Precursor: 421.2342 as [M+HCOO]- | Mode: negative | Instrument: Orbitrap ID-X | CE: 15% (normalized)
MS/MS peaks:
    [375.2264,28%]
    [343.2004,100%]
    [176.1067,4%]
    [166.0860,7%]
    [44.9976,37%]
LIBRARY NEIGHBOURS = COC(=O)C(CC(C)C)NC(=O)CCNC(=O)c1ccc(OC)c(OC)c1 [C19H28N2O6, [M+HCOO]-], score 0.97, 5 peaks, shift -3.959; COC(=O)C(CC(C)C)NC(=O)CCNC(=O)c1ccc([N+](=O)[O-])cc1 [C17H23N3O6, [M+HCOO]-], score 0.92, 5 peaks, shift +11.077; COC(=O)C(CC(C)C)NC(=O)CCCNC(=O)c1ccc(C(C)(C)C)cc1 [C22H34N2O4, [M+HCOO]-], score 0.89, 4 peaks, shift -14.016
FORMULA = C21H32N2O4
RDBE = 7
SMILES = COC(=O)C(CC(C)C)NC(=O)CCNC(=O)c1ccc(C(C)(C)C)cc1
